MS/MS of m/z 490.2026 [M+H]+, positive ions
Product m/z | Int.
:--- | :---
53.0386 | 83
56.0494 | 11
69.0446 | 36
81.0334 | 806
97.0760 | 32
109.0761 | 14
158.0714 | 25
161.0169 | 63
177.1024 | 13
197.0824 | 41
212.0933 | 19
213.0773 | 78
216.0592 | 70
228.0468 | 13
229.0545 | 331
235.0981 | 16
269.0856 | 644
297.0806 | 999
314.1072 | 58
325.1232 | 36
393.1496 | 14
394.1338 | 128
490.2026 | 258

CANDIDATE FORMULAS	C25H27N7O2S (+1.3 ppm), C21H32FN3O7S (+1.7 ppm), C23H29FN5O4P (+2.5 ppm), C24H31N3O6S (+4.0 ppm), C29H31NO4S (-4.2 ppm); 118 CHNOPSFCl formulas within 5 ppm
FORMULA	C25H27N7O2S
FRAGMENTS	297.0806 C15H13N4OS+, 269.0856 C14H13N4S+, 81.0334 C5H5O+
SMILES	CCC(Sc1nc2ccccc2c2nc(CCn3nc(C)cc3C)nn12)C(=O)NCc1ccco1
INSTRUMENT	Orbitrap ID-X
COLLISION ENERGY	stepped or merged NCE 20/30/60
